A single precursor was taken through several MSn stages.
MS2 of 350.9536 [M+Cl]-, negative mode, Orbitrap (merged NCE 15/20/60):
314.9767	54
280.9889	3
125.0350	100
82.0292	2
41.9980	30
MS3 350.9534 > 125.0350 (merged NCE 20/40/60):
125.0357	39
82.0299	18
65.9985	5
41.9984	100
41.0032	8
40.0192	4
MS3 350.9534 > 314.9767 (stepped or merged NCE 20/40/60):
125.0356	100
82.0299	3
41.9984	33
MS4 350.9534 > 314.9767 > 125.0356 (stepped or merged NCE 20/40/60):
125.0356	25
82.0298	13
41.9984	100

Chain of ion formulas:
C12H10Cl3N2O2S- -(C7H5Cl3S)-> C5H5N2O2-
C12H10Cl3N2O2S- -(ClH)-> C12H9Cl2N2O2S- -(C7H4Cl2S)-> C5H5N2O2-
{"formula": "C12H10Cl2N2O2S", "smiles": "O=c1cc(CSCc2ccc(Cl)c(Cl)c2)[nH]c(=O)[nH]1"}
